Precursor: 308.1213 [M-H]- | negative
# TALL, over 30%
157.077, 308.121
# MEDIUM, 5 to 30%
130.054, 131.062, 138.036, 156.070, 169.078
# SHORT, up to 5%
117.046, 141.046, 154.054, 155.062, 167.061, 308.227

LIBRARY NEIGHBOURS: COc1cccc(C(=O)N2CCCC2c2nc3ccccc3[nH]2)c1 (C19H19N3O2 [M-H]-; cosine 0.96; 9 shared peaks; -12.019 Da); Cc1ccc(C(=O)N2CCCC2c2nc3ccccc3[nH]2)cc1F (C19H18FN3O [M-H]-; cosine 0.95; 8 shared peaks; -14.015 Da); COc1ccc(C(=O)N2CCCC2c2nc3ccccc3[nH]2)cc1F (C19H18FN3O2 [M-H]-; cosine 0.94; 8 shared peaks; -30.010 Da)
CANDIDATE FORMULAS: C12H24ClN3O2S (+2.6 ppm), C18H16FN3O (+2.7 ppm), C8H17F2N9S (-3.2 ppm), C10H20FN5O3S (+4.8 ppm); 33 CHNOPSFCl formulas within 10 ppm
FORMULA: C18H16FN3O
SMILES: c1(C2CCCN2C(=O)c2cccc(F)c2)nc2ccccc2[nH]1
INSTRUMENT: Bruker timsTOF Pro 2
COLLISION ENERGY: stepped 20/40/60 eV
CCS: 172.9
